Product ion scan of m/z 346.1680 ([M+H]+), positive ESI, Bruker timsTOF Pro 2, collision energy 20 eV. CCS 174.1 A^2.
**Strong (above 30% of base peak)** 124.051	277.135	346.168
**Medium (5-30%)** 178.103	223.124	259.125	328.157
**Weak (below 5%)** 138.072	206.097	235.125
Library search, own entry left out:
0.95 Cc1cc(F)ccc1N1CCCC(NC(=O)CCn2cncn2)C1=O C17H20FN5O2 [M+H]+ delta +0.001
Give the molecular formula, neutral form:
C17H20FN5O2
Identify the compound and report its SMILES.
C(Cn1cncn1)C(=O)NC1CCCN(c2cc(C)ccc2F)C1=O
Which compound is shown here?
N-[1-(2-fluoro-5-methylphenyl)-2-oxopiperidin-3-yl]-3-(1H-1,2,4-triazol-1-yl)propanamide
